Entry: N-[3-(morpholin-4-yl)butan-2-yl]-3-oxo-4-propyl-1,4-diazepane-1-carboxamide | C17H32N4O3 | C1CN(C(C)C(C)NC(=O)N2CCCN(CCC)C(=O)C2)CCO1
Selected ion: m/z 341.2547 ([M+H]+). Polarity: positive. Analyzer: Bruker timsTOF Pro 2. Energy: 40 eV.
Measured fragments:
Ion m/z    Abundance  annotation
================================
86.097     143        C5H12N+
129.139    146        C7H17N2+
142.123    195        C8H16NO+
155.119    999        C8H15N2O+
157.134    216        C8H17N2O+
185.129    275        C9H17N2O2+
195.114    331        C10H15N2O2+
254.187    787        C13H24N3O2+
CCS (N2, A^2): 180.4
